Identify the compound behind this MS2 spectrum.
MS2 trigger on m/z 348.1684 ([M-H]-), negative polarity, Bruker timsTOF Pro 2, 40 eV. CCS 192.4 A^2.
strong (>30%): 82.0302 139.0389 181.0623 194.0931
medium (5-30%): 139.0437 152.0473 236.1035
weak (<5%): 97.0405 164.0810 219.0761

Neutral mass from [M-H]-: 348.1684 + 1.0073 = 349.1757 Da.
A 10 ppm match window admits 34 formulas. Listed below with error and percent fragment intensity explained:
C16H23N5O4 +1.9 ppm, 100%
C10H24N9O3P +4.9 ppm, 100%
C11H21F2N9O2 -8.5 ppm, 100%
Coverage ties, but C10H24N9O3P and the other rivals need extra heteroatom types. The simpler C16H23N5O4 is right (+1.9 ppm; RDBE 8).
Observed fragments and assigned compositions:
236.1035 C11H14N3O3-, loss of C5H8N2O
194.0931 C9H12N3O2-, loss of C7H10N2O2
152.0473 C6H6N3O2-, loss of C10H16N2O2
82.0302 C4H4NO-, loss of C12H18N4O3
Note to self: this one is Cc1cc(NC(=O)NC(c2nc(C(C)C)no2)C2CCOCC2)no1, C16H23N5O4.
